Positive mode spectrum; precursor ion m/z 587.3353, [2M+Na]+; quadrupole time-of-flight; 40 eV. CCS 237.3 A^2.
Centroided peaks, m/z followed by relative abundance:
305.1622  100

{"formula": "C18H22N2O"}
